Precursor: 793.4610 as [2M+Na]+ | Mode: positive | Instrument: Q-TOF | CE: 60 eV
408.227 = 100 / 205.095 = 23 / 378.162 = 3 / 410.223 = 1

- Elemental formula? C22H31N3O3
- Structural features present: amide, urea, benzene ring, pyrrolidine
- Propose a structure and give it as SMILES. CNC(=O)C1CCC(NC(=O)N2CC(c3ccccc3)C3COCCC32)CC1
